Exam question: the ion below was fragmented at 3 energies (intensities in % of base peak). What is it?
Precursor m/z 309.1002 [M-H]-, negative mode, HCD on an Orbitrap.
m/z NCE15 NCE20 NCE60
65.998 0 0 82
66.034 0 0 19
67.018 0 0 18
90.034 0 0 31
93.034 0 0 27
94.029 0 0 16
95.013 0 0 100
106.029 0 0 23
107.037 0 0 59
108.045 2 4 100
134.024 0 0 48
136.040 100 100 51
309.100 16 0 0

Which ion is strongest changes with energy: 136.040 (C7H6NO2-) at the low end, 108.045 (C6H6NO-) at the high end.
1. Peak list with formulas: 136.040 C7H6NO2-; 108.045 C6H6NO-; 90.034 C6H4N-
2. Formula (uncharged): C16H14N4O3
3. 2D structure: c12cc(NC(=O)NCc3cnn4ccccc34)ccc1OCO2
